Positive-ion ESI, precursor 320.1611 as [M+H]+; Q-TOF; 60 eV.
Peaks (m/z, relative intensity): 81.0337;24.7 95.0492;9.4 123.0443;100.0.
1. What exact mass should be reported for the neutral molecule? 319.1532
2. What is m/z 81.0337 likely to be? C5H5O+
3. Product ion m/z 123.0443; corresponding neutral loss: C9H15N3O2
4. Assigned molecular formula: C16H21N3O4
5. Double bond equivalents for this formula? 8
6. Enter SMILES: Cc1cc(C(=O)N2CCOCC2c2nnc(C(C)C)o2)c(C)o1
